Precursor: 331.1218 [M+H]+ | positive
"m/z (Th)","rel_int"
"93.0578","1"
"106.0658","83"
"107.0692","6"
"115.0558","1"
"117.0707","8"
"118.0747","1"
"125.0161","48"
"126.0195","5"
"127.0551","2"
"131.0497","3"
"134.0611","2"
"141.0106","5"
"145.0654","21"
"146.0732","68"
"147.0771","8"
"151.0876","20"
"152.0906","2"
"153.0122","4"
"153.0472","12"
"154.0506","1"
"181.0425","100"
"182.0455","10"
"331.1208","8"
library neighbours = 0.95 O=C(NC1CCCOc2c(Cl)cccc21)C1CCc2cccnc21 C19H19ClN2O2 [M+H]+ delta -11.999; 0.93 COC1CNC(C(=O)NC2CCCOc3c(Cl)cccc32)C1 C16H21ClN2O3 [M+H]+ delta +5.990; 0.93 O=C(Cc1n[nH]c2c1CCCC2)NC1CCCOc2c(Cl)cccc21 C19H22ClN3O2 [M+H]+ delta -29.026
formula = C18H19ClN2O2
fragments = 181.0425 C10H10ClO+; 153.0472 C9H10Cl+; 145.0654 C10H9O+; 125.0161 C7H6Cl+; 106.0658 C7H8N+
smiles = O=C(CCc1ccncc1)NC1CCCOc2cc(Cl)ccc21
name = N-(8-chloro-2,3,4,5-tetrahydro-1-benzoxepin-5-yl)-3-(pyridin-4-yl)propanamide
instrument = Bruker timsTOF Pro 2
collision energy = 40 eV
